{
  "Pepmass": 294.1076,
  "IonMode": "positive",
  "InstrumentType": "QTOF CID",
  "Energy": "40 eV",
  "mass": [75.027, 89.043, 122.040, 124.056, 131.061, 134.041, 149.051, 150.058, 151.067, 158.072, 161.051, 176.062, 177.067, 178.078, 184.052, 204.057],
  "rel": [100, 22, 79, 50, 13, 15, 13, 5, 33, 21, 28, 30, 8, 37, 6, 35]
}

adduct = [M+H]+
precursor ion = C14H17FN3OS+
formula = C14H16FN3OS
groups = amide, thioether, benzene ring, pyrazole, aryl fluoride
name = N-[1-(2-fluorophenyl)-1H-pyrazol-4-yl]-3-(methylsulfanyl)butanamide
smiles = CSC(C)CC(=O)Nc1cnn(-c2ccccc2F)c1
